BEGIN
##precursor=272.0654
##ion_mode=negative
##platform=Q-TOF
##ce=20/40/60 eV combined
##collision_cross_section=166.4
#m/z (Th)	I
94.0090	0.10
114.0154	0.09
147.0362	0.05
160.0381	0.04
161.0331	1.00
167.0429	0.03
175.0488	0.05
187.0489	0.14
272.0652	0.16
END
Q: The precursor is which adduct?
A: [M-H]-
Q: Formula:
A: C11H10F3N3O2
Q: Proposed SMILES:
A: CN1C(=O)CC(Nc2ccc(C(F)(F)F)cn2)C1=O
Q: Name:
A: 1-methyl-3-{[5-(trifluoromethyl)pyridin-2-yl]amino}pyrrolidine-2,5-dione
